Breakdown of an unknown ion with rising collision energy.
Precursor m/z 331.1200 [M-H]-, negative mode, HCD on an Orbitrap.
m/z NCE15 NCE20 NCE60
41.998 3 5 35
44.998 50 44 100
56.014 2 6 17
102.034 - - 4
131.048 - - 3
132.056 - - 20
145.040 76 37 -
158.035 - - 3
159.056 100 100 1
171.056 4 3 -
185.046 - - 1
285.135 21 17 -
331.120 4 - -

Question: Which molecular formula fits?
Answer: C19H16N4O2
Question: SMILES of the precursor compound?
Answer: CC(Cc1nc(-c2ccccc2)no1)NC(=O)c1cccc(C#N)c1
